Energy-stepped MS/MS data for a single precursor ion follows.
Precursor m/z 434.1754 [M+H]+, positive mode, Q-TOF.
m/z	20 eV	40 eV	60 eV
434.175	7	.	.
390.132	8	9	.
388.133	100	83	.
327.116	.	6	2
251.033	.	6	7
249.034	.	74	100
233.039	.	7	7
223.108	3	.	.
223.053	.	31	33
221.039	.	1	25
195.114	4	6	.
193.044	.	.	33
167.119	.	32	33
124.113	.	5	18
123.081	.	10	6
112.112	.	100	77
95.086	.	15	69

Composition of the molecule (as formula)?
C21H27N3O5S
Tentative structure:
CCOC(=O)c1c(NC(=O)CN2C(=O)NC3(CCC(C)CC3)C2=O)sc2c1CCC2
